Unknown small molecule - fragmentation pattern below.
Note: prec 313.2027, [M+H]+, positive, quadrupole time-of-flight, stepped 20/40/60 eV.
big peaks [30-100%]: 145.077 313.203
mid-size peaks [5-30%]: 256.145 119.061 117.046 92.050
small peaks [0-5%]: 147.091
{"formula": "C18H24N4O", "smiles": "Cc1cccc2nc(CN3CCC(C(=O)NC4CC4)CC3)cn12"}
